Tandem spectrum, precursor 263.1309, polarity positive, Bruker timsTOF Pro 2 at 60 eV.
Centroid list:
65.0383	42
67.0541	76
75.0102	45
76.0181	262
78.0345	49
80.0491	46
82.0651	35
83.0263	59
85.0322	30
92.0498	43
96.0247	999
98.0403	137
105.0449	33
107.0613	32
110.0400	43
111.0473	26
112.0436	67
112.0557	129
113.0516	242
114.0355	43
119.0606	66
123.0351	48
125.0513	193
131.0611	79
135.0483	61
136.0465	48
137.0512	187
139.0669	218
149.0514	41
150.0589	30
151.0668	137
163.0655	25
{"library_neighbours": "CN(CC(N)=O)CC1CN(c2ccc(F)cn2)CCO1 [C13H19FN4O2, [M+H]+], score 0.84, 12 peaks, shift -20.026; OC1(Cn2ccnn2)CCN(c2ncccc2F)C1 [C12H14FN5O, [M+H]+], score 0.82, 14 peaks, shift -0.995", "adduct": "[M+H]+", "candidate_formulas": "C5H17ClF2N8 (+1.3 ppm), C10H16F2N4O2 (-1.9 ppm), C13H15FN4O (+2.4 ppm), C13H18N4S (-6.1 ppm), C16H14N4 (+6.8 ppm); 15 CHNOPSFCl formulas within 10 ppm", "formula": "C13H15FN4O", "rdbe": "8", "groups": "pyridine, piperidine, aryl fluoride", "smiles": "Cc1noc(C2CCCN(c3ncccc3F)C2)n1", "name": "3-fluoro-2-[3-(3-methyl-1,2,4-oxadiazol-5-yl)piperidin-1-yl]pyridine"}
